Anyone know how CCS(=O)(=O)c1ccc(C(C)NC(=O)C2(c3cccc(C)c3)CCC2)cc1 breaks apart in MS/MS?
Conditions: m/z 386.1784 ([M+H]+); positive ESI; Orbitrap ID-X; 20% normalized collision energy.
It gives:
strong (>30%): 131.0856 145.1013 190.1229 386.1790
medium (5-30%): 121.0649 172.1125 173.0964 197.0635
